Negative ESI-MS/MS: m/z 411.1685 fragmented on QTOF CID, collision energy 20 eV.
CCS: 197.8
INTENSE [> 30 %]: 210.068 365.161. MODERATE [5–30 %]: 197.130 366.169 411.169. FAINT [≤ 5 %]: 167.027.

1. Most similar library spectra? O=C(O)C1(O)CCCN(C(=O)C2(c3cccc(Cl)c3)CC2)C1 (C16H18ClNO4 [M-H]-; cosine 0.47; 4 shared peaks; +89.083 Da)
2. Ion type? [M+HCOO]-
3. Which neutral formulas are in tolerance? C17H23FN4O4 (-0.1 ppm), C19H27ClN2O3 (-2.0 ppm), C13H27F4N2O3P (+2.1 ppm), C10H20F2N10O3 (+4.1 ppm), C15H22F4N4O2 (+6.6 ppm); 62 CHNOPSFCl formulas within 10 ppm
4. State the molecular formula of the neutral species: C19H27ClN2O3
5. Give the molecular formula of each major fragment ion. 366.169 C19H27ClN2O3-, 365.161 C19H26ClN2O3-, 210.068 C11H13ClNO-, 197.130 C10H17N2O2-
6. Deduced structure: CC1C(c2cccc(Cl)c2)OCCN1C(=O)NCCC1CCCOC1
